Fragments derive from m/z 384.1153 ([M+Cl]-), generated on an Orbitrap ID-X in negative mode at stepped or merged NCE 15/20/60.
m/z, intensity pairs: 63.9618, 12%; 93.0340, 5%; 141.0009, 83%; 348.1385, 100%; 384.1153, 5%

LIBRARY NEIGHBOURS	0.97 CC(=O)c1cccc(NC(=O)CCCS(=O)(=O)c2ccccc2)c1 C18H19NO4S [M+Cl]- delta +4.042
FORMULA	C17H23N3O3S
FRAGMENTS	348.1385 C17H22N3O3S-, 141.0009 C6H5O2S-, 63.9618 O2S-
NEUTRAL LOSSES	ClH (hydrogen chloride) to 348.1385
SMILES	Cc1cc(NC(=O)CCCS(=O)(=O)c2ccccc2)n(C(C)C)n1
